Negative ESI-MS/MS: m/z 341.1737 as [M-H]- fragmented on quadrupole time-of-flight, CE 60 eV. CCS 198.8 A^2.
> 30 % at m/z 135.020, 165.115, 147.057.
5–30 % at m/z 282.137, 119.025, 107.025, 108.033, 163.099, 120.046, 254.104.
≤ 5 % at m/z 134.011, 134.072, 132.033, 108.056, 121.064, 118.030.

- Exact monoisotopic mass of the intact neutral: 342.1804
- Best-matching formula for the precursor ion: C17H21N6O2-
- For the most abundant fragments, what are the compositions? 282.137 C15H16N5O-; 254.104 C13H12N5O-; 165.115 C8H13N4-; 163.099 C8H11N4-; 147.057 C8H7N2O-; 135.020 C6H3N2O2-; 119.025 C6H3N2O-; 107.025 C5H3N2O-
- What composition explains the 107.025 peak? C5H3N2O-
- Going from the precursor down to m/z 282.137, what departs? C2H5NO
- What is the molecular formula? C17H22N6O2
- How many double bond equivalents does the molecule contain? 10
- Notes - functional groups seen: methoxy; urea; pyridine; piperidine
- Which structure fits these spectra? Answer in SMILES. COc1ccc(NC(=O)N2CCC(c3nnc4n3CCC4)CC2)cn1
- Chemical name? N-(6-methoxypyridin-3-yl)-4-{5H,6H,7H-pyrrolo[2,1-c][1,2,4]triazol-3-yl}piperidine-1-carboxamide
